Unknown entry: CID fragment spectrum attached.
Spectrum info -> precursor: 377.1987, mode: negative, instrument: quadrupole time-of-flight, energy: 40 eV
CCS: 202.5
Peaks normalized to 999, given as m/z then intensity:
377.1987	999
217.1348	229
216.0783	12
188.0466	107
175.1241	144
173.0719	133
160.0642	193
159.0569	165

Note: [M-H]- assumed; M = 377.1987 + 1.0073 = 378.2060 Da.
Entry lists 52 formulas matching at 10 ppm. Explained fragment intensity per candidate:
C22H26N4O2 +1.1 ppm, 83%
C19H27FN4O3 -2.0 ppm, 83%
C19H30N4O2S -7.9 ppm, 83%
Parsimony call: C22H26N4O2 (+1.1 ppm, RDBE 12) beats C19H27FN4O3, which covers the fragments equally but needs more heteroatom kinds.
Fragment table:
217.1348 C13H17N2O-, loss of C9H8N2O
175.1241 C11H15N2-, loss of C11H10N2O2
173.0719 C10H9N2O-, loss of C12H16N2O
160.0642 C9H8N2O-, loss of C13H17N2O
159.0569 C9H7N2O-, loss of C13H18N2O
The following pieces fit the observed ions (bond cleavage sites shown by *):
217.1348 *Cc1nc(C23CC4CC(CC(C4)C2)C3)no1
173.0719 *CCc1c(C)[nH]c(=O)c(C#N)c1C
160.0642 *Cc1c(C)[nH]c(=O)c(C#N)c1C
159.0569 *Cc1c(C)[nH]c(=O)c(C#N)c1C
Our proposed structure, Cc1[nH]c(=O)c(C#N)c(C)c1CCc1nc(C23CC4CC(CC(C4)C2)C3)no1, matches the formula C22H26N4O2.
